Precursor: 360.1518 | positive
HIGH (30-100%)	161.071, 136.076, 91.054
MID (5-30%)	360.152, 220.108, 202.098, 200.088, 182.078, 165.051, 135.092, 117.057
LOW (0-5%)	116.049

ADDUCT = [M+H]+
NEUTRAL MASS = 359.1445
FORMULA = C19H19F2N3O2
PRECURSOR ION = C19H20F2N3O2+
FRAGMENTS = 220.108 C11H14N3O2+; 182.078 C10H10F2N+; 161.071 C9H9N2O+; 117.057 C8H7N+; 91.054 C7H7+
DIAGNOSTIC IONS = 91.054 = benzyl/tropylium
SMILES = O=C(Nc1ccc2c(n1)CCC2)N1CC(O)CC1c1ccc(F)c(F)c1
INSTRUMENT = Orbitrap ID-X, MSn scans merged into one pseudo-MS2
COLLISION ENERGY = merged NCE 20/30/40/60
